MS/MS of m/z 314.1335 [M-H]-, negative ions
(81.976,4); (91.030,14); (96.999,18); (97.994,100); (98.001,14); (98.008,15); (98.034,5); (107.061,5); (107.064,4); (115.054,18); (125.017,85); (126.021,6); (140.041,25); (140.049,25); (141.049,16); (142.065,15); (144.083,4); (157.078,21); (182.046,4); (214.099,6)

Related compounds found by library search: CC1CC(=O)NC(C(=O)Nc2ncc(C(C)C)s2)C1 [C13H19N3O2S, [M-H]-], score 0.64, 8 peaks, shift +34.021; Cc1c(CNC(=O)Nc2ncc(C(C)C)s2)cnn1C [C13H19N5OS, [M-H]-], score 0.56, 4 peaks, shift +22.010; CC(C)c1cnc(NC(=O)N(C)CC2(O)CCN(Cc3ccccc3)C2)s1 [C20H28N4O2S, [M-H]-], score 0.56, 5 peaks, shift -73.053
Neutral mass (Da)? 315.1405
Elemental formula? C17H21N3OS
Which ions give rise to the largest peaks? 157.078 C10H9N2-, 142.065 C10H8N-, 141.049 C6H9N2S-, 140.049 C10H6N-, 140.041 C6H8N2S-, 125.017 C5H5N2S-, 115.054 C9H7-, 97.994 C3H2N2S-
Annotation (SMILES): CC(C)c1cnc(NC(=O)N(C)C2CCc3ccccc32)s1
Which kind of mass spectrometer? Bruker timsTOF Pro 2
Energy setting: 60 eV
CCS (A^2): 186.0
